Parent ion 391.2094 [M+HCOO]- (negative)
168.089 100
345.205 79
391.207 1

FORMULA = C17H26N6O2
NEUTRAL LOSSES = CH2O2 (formic acid from the adduct) to 345.205
SMILES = COc1cccc(C(CNC(=O)NC(C)c2nncn2C)N(C)C)c1
INSTRUMENT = Bruker timsTOF Pro 2
COLLISION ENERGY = 20 eV
CCS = 193.3
